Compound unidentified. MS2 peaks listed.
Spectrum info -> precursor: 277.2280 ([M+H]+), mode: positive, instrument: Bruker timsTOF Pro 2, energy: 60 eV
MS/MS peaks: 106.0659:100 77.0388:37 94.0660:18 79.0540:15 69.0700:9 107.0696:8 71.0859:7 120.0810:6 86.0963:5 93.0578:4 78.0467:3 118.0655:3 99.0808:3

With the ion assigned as [M+H]+, the free molecule has mass 277.2280 - 1.0073 = 276.2207.
Even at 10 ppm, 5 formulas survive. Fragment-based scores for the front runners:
C17H28N2O +2.0 ppm, 96%
C14H29FN2O2 -2.1 ppm, 11%
C10H25FN8 +7.6 ppm, 14%
Note: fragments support C17H28N2O best. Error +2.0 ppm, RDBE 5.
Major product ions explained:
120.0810 C8H10N+, loss of C9H19NO
106.0659 C7H8N+, loss of C10H21NO
94.0660 C6H8N+, loss of C11H21NO
79.0540 C6H7+, loss of C11H22N2O
77.0388 C6H5+, loss of C11H24N2O; phenyl
71.0859 C5H11+, loss of C12H18N2O
69.0700 C5H9+, loss of C12H20N2O
Likely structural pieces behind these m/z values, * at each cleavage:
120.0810 *CC(*)Nc1ccccc1
106.0659 *C(*)Nc1ccccc1
94.0660 *Nc1ccccc1
79.0540 *c1ccccc1
ID: CC(C)C(CNC(=O)CC(C)(C)C)Nc1ccccc1  FORMULA: C17H28N2O
